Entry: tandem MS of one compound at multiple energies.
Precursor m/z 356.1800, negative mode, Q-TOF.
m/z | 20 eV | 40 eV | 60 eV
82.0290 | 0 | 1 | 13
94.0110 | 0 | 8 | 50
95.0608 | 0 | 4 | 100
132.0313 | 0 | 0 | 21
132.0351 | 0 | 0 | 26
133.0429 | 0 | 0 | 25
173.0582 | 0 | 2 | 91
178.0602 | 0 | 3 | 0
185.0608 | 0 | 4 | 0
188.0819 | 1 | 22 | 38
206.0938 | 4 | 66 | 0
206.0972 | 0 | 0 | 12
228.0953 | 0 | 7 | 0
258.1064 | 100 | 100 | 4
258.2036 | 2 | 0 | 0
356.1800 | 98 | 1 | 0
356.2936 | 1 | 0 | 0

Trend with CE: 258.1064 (C11H14F2N3O2-) dominant early, 95.0608 (C5H7N2-) dominant late.
Precursor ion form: [M-H]-
Formula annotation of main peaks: 258.1064 C11H14F2N3O2-; 206.0938 C10H12N3O2-; 188.0819 C10H10N3O-; 132.0313 C7H4N2O-; 95.0608 C5H7N2-; 94.0110 C2H2F2NO-; 82.0290 C4H4NO-
Give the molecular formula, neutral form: C17H25F2N3O3
Structural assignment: Cc1nn(C)cc1C1OCCC1NC(=O)C(F)(F)C1(O)CCCCC1
Annotated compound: N-[(2R,3S)-2-(1,3-dimethyl-1H-pyrazol-4-yl)oxolan-3-yl]-2,2-difluoro-2-(1-hydroxycyclohexyl)acetamide
